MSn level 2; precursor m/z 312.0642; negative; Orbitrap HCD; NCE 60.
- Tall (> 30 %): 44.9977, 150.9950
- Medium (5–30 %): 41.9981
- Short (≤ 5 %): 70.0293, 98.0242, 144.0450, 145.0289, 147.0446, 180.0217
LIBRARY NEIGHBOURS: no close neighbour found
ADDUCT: [M+HCOO]-
CANDIDATE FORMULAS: C13H14ClNO3 (-0.8 ppm), C9H12F3N3OS (+2.5 ppm), C6H11ClFN7O2 (+4.9 ppm); 16 CHNOPSFCl formulas within 5 ppm
FORMULA: C13H14ClNO3
FRAGMENTS: 150.9950 C8H4ClO-; 41.9981 CNO-
NAME: 7-chloro-N-(2-hydroxy-2-methylpropyl)-1-benzofuran-4-carboxamide
SMILES: CC(C)(O)CNC(=O)c1ccc(Cl)c2occc12
